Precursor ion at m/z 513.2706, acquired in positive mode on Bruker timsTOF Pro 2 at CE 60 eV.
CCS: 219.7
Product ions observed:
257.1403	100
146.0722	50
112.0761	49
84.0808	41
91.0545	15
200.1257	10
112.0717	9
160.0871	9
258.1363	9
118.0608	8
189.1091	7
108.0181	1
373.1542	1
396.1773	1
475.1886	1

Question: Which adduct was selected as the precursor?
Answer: [2M+H]+
Question: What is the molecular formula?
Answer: C14H16N4O
Question: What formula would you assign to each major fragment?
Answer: 257.1403 C14H17N4O+; 160.0871 C9H10N3+; 146.0722 C8H8N3+; 112.0761 C6H10NO+; 84.0808 C5H10N+
Question: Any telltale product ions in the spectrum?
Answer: 84.0808 = tetrahydropyridinium (piperidine type)
Question: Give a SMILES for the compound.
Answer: CN1CCCC(n2cc(-c3ccccc3)nn2)C1=O
